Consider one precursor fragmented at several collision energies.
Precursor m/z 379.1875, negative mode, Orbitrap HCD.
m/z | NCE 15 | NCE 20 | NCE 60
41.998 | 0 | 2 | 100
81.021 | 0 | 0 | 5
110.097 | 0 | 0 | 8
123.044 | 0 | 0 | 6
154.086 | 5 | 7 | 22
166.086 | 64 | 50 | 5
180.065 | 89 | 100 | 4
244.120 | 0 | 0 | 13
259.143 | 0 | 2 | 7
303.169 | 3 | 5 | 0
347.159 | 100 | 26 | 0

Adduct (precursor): [M-H]-
Assigned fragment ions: 154.086 C8H12NO2-; 41.998 CNO-
Assigned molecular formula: C19H28N2O6
Propose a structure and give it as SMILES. COC(=O)C(CC(C)C)NC(=O)CCNC(=O)c1ccc(OC)c(OC)c1
